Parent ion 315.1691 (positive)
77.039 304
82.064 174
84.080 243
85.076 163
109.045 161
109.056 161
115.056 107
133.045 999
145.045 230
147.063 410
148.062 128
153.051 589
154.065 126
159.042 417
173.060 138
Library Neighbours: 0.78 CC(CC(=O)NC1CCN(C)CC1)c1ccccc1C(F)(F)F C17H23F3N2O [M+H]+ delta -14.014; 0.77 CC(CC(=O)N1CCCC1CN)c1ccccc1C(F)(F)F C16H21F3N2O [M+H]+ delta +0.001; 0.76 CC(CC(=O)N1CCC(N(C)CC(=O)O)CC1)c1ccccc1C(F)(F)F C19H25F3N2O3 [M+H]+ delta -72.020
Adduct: [M+H]+
Candidate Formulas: C12H23N6O2P (-0.6 ppm), C11H27FN4OS2 (+2.5 ppm), C12H27ClN2O5 (+3.1 ppm), C11H27N2O6P (+3.7 ppm), C16H21F3N2O (+3.9 ppm); 35 CHNOPSFCl formulas within 10 ppm
Formula: C16H21F3N2O
Diagnostic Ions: 84.080 = tetrahydropyridinium (piperidine type)
Groups: amide; primary amine; benzene ring; piperidine; trifluoromethyl
Smiles: CC(CC(=O)N1CCCC(N)C1)c1ccccc1C(F)(F)F
Instrument: Bruker timsTOF Pro 2
Collision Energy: 60 eV
Ccs: 166.0
